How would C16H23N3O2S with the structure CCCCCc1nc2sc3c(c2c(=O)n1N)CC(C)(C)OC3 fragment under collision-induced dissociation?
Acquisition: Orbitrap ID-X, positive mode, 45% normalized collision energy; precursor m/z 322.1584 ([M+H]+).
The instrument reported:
intense (30-100%): [170.0270 / 235.1026 / 247.0900 [C13H15N2OS+] / 264.1164 [C13H18N3OS+] / 322.1584 [C16H24N3O2S+]]
moderate (5-30%): [152.0163 / 178.0321 / 205.0430 [C10H9N2OS+] / 236.0740 / 263.0850 [C13H15N2O2S+]]
faint (0-5%): [55.0541 [C4H7+] / 83.0854 / 96.0807 / 126.0911 / 179.0399 / 293.1448 / 305.1325 [C16H21N2O2S+]]
